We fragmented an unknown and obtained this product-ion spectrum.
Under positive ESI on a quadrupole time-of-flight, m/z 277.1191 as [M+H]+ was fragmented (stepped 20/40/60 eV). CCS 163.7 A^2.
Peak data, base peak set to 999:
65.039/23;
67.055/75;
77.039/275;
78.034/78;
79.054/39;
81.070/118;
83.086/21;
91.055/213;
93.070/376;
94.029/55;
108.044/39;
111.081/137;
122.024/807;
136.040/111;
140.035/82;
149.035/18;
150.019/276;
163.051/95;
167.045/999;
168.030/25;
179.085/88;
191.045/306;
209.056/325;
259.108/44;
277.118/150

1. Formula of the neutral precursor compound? C14H16N2O4
2. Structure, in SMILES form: O=C(O)c1ccc(C(=O)NC2COC3(CCC3)C2)nc1
